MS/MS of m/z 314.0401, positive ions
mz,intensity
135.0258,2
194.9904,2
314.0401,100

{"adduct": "[M+H]+", "formula": "C17H12ClNOS", "precursor_ion": "C17H13ClNOS+", "smiles": "O=C(CSc1ccnc2cc(Cl)ccc12)c1ccccc1", "instrument": "Orbitrap ID-X", "collision_energy": "20% (normalized)"}
